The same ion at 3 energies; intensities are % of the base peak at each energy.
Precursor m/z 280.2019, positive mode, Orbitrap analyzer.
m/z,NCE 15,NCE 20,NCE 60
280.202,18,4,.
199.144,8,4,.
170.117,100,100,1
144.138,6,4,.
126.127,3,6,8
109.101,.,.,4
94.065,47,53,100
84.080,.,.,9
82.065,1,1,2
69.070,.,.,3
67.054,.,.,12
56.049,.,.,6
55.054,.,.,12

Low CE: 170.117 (C9H16NO2+) most intense. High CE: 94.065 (C6H8N+) most intense.
1. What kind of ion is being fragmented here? [M+H]+
2. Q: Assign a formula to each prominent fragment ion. 170.117 C9H16NO2+, 94.065 C6H8N+, 67.054 C5H7+, 55.054 C4H7+
3. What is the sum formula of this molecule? C15H25N3O2
4. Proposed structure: CCC1(CO)CCN(C(=O)NCc2cccn2C)CC1
